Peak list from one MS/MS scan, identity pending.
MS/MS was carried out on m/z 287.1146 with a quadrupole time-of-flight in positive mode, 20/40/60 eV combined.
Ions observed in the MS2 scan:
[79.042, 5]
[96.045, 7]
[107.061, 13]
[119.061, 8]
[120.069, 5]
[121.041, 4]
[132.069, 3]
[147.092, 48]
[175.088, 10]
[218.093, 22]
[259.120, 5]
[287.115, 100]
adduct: [M+H]+
formula: C14H14N4O3
smiles: O=C(NC1CCCN(c2cccnc2)C1=O)c1ccon1
